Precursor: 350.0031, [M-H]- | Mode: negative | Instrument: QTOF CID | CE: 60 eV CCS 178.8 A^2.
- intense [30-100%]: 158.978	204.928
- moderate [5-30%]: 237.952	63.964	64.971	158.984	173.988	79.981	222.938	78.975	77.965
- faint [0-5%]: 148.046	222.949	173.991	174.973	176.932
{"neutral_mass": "351.0099", "formula": "C13H15Cl2NO4S", "fragments": "237.952 C7H6Cl2NO2S-, 204.928 C7H3Cl2OS-, 158.978 C7H5Cl2-", "rdbe": "6", "groups": "carboxylic acid; sulfonamide; benzene ring; piperidine; aryl chloride", "smiles": "Cc1cc(Cl)c(Cl)cc1S(=O)(=O)N1CCC(C(=O)O)CC1"}
